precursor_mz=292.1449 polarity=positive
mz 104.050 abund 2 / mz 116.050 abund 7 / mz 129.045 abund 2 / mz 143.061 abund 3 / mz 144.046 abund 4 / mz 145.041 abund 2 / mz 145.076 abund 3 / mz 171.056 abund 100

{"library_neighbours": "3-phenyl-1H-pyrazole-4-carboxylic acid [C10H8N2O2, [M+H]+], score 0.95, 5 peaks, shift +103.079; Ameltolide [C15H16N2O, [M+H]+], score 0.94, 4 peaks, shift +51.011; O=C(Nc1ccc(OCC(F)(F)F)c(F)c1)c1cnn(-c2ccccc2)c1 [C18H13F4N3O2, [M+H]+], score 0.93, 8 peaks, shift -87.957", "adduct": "[M+H]+", "formula": "C18H17N3O", "fragments": "171.056 C10H7N2O+, 145.076 C9H9N2+, 143.061 C9H7N2+, 116.050 C8H6N+", "smiles": "CCc1ccccc1NC(=O)c1cnn(-c2ccccc2)c1", "instrument": "Bruker timsTOF Pro 2", "collision_energy": "40 eV", "ccs": "173.1"}
